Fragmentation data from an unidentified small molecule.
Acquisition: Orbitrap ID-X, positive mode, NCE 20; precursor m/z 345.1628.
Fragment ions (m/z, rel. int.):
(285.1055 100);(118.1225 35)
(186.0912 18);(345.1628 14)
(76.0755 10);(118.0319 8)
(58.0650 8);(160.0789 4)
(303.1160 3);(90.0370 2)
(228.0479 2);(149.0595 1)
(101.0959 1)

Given [M+H]+, one obtains M = 345.1628 - 1.0073 = 344.1555 Da.
Mass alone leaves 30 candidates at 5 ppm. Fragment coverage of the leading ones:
C9H22F2N8O2S +0.2 ppm, 98%
C19H24N2O2S -0.9 ppm, 100%
C10H26FN6O2PS -1.3 ppm, 99%
C11H26ClFN6OS -1.8 ppm, 99%
C12H21FN8OS +3.5 ppm, 98%
Equal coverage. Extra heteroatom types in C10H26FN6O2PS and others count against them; C19H24N2O2S stands (-0.9 ppm, RDBE 9).
Main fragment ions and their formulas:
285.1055 C16H17N2OS+, loss of C3H8O
186.0912 C12H12NO+, loss of C7H13NOS
118.1225 C6H16NO+, loss of C13H9NOS
118.0319 C4H8NOS+, loss of C15H17NO
76.0755 C3H10NO+, loss of C16H15NOS
Structural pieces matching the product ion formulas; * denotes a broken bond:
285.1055 *CCCNC(=S)Nc1ccc(Oc2ccccc2)cc1
186.0912 *Nc1ccc(Oc2ccccc2)cc1
118.1225 *NCCCOC(C)C
118.0319 *OCCCNC(*)=S
Result: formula C19H24N2O2S, SMILES CC(C)OCCCNC(=S)Nc1ccc(Oc2ccccc2)cc1
